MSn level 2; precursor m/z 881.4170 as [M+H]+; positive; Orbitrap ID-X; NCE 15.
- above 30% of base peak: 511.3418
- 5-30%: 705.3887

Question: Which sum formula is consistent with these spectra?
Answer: C44H64O18
Question: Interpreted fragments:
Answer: 511.3418 C32H47O5+
Question: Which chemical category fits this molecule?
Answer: Terpene glycosides
Question: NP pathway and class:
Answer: Terpenoids > Triterpenoids > Oleanane triterpenoids
Question: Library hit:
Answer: 22-Acetoxyglycyrrhizin
Question: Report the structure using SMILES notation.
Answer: CC(=O)OC1CC(C)(C(=O)O)CC2C3=CC(=O)C4C5(C)CCC(OC6OC(C(=O)O)C(O)C(O)C6OC6OC(C(=O)O)C(O)C(O)C6O)C(C)(C)C5CCC4(C)C3(C)CCC12C
Question: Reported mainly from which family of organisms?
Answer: Fabaceae
